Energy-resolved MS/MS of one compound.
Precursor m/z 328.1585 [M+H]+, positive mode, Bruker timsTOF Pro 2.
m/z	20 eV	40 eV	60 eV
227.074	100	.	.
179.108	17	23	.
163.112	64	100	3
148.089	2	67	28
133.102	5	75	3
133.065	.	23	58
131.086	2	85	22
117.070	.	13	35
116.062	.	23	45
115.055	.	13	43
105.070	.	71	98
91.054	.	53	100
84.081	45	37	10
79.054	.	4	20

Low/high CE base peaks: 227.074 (C11H15O3S+) / 91.054 (C7H7+).
1. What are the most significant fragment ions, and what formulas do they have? 227.074 C11H15O3S+, 163.112 C11H15O+, 148.089 C10H12O+, 133.102 C10H13+, 131.086 C10H11+, 117.070 C9H9+, 105.070 C8H9+, 91.054 C7H7+
2. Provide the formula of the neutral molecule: C16H25NO4S
3. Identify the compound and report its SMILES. COc1cc(C)c(S(=O)(=O)NCC2CCCO2)cc1C(C)C
4. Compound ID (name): 4-methoxy-2-methyl-N-[(oxolan-2-yl)methyl]-5-(propan-2-yl)benzene-1-sulfonamide
